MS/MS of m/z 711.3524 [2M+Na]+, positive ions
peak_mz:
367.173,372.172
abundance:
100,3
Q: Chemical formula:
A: C16H23F3N4O
Q: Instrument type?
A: Bruker timsTOF Pro 2
Q: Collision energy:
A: 60 eV
Q: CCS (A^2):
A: 262.6
